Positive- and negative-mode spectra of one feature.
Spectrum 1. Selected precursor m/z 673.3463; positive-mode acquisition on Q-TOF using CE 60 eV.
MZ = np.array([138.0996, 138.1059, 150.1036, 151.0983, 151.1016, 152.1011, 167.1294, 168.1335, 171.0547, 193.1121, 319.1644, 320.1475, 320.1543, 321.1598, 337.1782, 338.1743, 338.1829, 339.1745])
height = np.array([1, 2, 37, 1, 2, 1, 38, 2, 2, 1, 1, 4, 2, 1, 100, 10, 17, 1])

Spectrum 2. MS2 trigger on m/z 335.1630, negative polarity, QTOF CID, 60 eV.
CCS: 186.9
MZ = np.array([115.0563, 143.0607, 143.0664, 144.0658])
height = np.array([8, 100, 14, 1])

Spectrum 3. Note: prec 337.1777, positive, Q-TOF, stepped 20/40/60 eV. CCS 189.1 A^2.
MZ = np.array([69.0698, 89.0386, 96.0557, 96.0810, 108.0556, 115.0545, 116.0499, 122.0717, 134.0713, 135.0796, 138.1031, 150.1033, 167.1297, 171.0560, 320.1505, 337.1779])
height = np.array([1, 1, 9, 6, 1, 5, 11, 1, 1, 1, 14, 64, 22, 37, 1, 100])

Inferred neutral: 336.1695 from 673.3463 as [2M+H]+; 336.1703 from 335.1630 as [M-H]-; 336.1704 from 337.1777 as [M+H]+
Formula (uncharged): C18H20N6O. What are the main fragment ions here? from the [2M+H]+ precursor, 337.1782 C18H21N6O+, 320.1475 C18H18N5O+, 167.1294 C8H15N4+, 150.1036 C8H12N3+. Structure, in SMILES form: O=C(NCc1nnc2n1CCCCC2)c1cc(-c2ccccc2)[nH]n1.
